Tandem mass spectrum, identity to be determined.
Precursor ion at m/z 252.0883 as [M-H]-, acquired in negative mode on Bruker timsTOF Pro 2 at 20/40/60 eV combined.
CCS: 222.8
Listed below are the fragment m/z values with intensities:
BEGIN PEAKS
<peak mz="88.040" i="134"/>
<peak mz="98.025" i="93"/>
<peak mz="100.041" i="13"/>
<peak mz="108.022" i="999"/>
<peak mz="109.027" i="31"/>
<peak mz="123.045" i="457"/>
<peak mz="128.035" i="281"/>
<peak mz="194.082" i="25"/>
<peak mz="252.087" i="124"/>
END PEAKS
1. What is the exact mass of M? 253.0950
2. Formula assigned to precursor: C12H14NO5-
3. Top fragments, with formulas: 128.035 C5H6NO3-, 123.045 C7H7O2-, 108.022 C6H4O2-, 98.025 C4H4NO2-, 88.040 C3H6NO2-
4. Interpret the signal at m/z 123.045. C7H7O2-
5. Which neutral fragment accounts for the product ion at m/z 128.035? C7H8O2
6. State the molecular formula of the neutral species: C12H15NO5
7. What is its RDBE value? 6
8. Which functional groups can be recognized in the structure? carboxylic acid; amide; methoxy; benzene ring
9. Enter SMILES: COc1ccccc1OCC(=O)NC(C)C(=O)O
10. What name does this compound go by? 2-[2-(2-methoxyphenoxy)acetamido]propanoic acid
